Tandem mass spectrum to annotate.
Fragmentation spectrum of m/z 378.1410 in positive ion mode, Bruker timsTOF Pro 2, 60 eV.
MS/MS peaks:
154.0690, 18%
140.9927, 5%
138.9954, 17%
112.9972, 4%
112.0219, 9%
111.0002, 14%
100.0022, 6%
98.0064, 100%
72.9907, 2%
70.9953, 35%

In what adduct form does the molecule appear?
[M+H]+
Q: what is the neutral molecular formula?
C19H24ClN3OS
Translate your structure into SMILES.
CC(C)(C)c1nc(CN2CCN(C(=O)c3ccc(Cl)cc3)CC2)cs1
